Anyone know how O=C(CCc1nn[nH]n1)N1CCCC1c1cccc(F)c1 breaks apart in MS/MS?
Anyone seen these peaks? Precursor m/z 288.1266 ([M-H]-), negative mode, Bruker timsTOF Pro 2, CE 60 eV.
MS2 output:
strong (>30%): 75.024 95.031 135.026
medium (5-30%): 83.051 92.050 110.062 134.040 136.057 137.039 160.056 162.034 178.067
